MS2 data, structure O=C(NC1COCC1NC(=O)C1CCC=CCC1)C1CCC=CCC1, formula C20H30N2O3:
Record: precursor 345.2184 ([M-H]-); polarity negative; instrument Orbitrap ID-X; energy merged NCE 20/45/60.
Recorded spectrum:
41.998 10 "CNO-", 127.051 29 "C5H7N2O2-", 157.077 3, 164.108 5 "C10H14NO-", 214.099 4, 223.145 53 "C12H19N2O2-", 345.218 100 "C20H29N2O3-"
